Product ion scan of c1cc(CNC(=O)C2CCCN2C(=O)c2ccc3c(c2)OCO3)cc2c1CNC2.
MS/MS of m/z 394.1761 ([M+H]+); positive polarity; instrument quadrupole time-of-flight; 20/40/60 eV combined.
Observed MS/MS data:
        m/z  I(rel) (%)
    117.057         2.2
    121.029         8.8
    132.081         4.0
    149.024       100.0
    218.082        20.1
    246.077        35.5
    394.176         3.9
